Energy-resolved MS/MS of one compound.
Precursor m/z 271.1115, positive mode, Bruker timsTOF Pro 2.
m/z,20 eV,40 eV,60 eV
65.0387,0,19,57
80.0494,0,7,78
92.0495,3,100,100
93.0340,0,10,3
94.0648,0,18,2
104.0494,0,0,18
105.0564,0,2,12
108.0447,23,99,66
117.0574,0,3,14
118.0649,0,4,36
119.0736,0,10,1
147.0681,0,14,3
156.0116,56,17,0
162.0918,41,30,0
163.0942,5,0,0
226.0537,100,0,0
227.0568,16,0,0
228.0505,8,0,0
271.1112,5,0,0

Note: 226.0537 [C10H12NO3S+] is the top peak at low CE, replaced by 92.0495 [C6H6N+] once the energy is high.
So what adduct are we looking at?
[M+H]+
What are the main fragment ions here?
226.0537 C10H12NO3S+, 162.0918 C10H12NO+, 156.0116 C6H6NO2S+, 147.0681 C9H9NO+, 118.0649 C8H8N+, 117.0574 C8H7N+, 104.0494 C7H6N+, 94.0648 C6H8N+
Molecular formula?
C12H18N2O3S
What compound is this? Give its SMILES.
CCCC(=O)Nc1ccc(S(=O)(=O)N(C)C)cc1
